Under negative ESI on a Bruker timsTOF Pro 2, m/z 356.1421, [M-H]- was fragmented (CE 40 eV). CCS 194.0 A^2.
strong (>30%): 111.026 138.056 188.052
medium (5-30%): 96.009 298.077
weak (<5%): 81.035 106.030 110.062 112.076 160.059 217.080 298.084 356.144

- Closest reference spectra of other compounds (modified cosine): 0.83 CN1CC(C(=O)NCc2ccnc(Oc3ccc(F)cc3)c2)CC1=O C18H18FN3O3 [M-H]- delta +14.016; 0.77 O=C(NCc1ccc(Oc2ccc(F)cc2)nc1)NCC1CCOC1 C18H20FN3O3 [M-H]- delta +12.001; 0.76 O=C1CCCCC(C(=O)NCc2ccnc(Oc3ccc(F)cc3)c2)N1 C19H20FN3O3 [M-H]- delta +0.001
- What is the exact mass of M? 357.1489
- MolecularFormula: C19H20FN3O3
- Enter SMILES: CN1CCC(C(=O)NCc2ccc(Oc3cccc(F)c3)nc2)CC1=O
